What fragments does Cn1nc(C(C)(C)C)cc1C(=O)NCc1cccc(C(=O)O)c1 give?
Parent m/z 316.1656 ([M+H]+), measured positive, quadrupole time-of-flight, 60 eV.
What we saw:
77.039: 40 C6H5+;
79.055: 20 C6H7+;
81.045: 5 C4H5N2+;
83.061: 18 C4H7N2+;
89.039: 11 C7H5+;
91.055: 11 C7H7+;
95.061: 3;
107.050: 23 C7H7O+;
109.041: 12 C5H5N2O+;
109.077: 8;
117.034: 5 C8H5O+;
119.050: 3 C8H7O+;
122.084: 4 C7H10N2+;
123.093: 13 C7H11N2+;
135.045: 100 C8H7O2+;
165.103: 15 C9H13N2O+
